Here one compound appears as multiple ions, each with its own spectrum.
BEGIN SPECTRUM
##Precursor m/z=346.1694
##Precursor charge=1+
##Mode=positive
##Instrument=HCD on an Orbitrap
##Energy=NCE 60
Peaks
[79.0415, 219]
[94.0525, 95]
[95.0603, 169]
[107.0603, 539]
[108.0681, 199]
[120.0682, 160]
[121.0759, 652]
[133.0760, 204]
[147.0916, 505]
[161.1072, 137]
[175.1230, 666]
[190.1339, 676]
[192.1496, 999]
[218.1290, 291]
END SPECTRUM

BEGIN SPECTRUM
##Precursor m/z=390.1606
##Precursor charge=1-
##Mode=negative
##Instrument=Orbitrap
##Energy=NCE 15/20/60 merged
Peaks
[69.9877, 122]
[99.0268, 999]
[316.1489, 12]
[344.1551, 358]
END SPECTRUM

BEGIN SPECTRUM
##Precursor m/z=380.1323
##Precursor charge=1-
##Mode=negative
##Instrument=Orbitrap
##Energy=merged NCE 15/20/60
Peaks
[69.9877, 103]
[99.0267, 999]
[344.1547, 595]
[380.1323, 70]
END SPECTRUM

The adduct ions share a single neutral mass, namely 345.1621 from 346.1694 as [M+H]+; 345.1624 from 390.1606 as [M+HCOO]-; 345.1629 from 380.1323 as [M+Cl]-.
1. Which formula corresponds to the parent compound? C17H23N5OS
2. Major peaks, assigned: from the [M+Cl]- precursor, 344.1547 C17H22N5OS-
3. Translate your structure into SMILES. CCCc1nnsc1C(=O)NCC1CCN(c2ccncc2)CC1
